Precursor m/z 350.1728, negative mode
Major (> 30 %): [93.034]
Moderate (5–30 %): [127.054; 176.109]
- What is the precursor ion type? [M+HCOO]-
- Chemical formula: C16H23N3O3
- SMILES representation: CC(=O)NCCNC(=O)NC1CCCC1Oc1ccccc1
- Instrument: Bruker timsTOF Pro 2
- Energy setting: 40 eV
- Collision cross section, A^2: 183.2
